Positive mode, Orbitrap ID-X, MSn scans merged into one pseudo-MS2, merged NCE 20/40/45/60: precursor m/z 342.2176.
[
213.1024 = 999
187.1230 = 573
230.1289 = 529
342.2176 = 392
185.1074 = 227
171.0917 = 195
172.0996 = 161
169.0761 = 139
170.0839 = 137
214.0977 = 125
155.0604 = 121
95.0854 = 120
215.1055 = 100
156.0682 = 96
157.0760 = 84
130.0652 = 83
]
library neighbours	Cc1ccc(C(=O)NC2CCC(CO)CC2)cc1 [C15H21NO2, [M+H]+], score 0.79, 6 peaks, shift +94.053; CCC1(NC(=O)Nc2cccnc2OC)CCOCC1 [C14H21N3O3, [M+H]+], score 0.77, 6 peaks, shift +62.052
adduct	[M+H]+
candidate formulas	C20H27N3O2 (0.0 ppm), C11H29FN7O2P (-0.3 ppm), C10H25F2N9O2 (+1.2 ppm), C13H27N9S (-2.0 ppm); 14 CHNOPSFCl formulas within 5 ppm
formula	C20H27N3O2
fragments	230.1289 C13H16N3O+; 213.1024 C13H13N2O+; 187.1230 C12H15N2+; 185.1074 C12H13N2+; 171.0917 C11H11N2+
smiles	CCc1nc2ccc(C(=O)NC3CCC(CO)CC3)cc2nc1CC
